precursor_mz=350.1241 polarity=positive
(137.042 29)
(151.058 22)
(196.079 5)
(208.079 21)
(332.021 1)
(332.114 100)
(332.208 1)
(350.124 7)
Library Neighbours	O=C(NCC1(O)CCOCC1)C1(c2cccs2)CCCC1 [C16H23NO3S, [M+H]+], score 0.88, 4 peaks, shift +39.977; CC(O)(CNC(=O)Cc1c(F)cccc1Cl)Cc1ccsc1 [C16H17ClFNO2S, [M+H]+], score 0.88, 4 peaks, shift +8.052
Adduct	[M+H]+
Neutral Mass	349.1170
Formula	C18H23NO2S2
Fragments	332.114 C18H22NOS2+, 208.079 C11H14NOS+, 196.079 C10H14NOS+, 151.058 C9H11S+, 137.042 C8H9S+
Smiles	CC(O)(CNC(=O)C1(c2cccs2)CCCC1)Cc1ccsc1
Name	N-{2-hydroxy-2-[(thiophen-3-yl)methyl]propyl}-1-(thiophen-2-yl)cyclopentane-1-carboxamide
Instrument	Orbitrap ID-X
Collision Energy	15% (normalized)
